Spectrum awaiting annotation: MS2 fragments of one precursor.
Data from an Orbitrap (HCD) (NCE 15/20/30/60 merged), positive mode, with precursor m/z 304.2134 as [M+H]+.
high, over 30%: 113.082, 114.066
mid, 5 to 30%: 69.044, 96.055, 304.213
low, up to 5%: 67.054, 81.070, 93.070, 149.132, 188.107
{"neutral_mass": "303.2059", "formula": "C16H25N5O", "groups": "urea", "smiles": "Cn1cnc(CNC(=O)NCC2C3CC4CC(C3)CC2C4)n1", "name": "1-[(adamantan-2-yl)methyl]-3-[(1-methyl-1H-1,2,4-triazol-3-yl)methyl]urea"}
